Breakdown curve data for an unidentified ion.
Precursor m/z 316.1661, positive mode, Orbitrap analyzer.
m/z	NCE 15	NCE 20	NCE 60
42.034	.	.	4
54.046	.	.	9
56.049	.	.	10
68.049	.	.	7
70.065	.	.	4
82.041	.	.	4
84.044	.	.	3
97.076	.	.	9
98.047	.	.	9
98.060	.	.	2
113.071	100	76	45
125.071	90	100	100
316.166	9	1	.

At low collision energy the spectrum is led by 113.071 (C5H9N2O+); at high energy, 125.071 (C6H9N2O+) takes over.
1. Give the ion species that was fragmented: [M+H]+
2. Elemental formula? C17H21N3O3
3. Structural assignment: COc1nn(C)cc1CNC(=O)C1(c2ccccc2)CC(O)C1
